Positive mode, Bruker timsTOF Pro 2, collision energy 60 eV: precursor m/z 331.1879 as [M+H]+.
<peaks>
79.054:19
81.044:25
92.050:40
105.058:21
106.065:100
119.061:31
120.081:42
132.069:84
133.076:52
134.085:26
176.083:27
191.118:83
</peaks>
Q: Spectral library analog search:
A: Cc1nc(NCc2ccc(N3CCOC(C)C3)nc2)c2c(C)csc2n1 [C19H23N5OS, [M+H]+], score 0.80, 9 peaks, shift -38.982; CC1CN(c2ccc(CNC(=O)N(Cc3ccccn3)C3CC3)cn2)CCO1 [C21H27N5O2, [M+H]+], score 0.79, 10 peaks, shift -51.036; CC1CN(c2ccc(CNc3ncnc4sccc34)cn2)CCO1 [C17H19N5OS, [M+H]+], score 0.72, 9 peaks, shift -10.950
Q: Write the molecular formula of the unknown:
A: C16H22N6O2
Q: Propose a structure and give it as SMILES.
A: CC1CN(c2ccc(CNC(=O)NCc3cc[nH]n3)cn2)CCO1
